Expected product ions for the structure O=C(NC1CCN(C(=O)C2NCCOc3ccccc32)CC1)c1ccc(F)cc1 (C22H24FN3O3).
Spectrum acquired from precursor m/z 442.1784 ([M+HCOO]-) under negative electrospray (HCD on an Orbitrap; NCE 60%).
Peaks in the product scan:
strong (>30%): 44.998 221.110 [C12H14FN2O-] 95.030 [C6H4F-]
medium (5-30%): 41.998 [CNO-] 70.029 [C3H4NO-] 93.034 [C6H5O-]
weak (<5%): 125.072 [C6H9N2O-] 138.036 [C7H5FNO-]
